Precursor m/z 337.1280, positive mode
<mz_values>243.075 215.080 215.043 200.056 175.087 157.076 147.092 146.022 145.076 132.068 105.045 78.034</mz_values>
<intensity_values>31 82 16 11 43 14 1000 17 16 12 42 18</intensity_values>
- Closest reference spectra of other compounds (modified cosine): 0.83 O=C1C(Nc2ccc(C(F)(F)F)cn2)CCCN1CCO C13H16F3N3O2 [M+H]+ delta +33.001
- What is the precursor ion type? [M+H]+
- Exact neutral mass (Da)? 336.1198
- Formulas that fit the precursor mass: C16H15F3N4O (+2.8 ppm), C13H21F5O2S (+7.4 ppm), C13H16N6O5 (+7.5 ppm), C9H21FN2O10 (+8.0 ppm); 68 CHNOPSFCl formulas within 10 ppm
- Which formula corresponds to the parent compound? C16H15F3N4O
- Ion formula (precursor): C16H16F3N4O+
- Peak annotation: 243.075 C11H10F3N2O+, 215.080 C10H10F3N2+, 175.087 C10H11N2O+, 147.092 C9H11N2+, 105.045 C6H5N2+
- m/z 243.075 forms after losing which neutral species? C5H6N2
- Substructure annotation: lactam, pyridine, trifluoromethyl
- Give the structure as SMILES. O=C1C(Nc2ccc(C(F)(F)F)cn2)CCCN1c1cccnc1
- Instrument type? Bruker timsTOF Pro 2
- CE: 40 eV
- CCS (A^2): 177.4
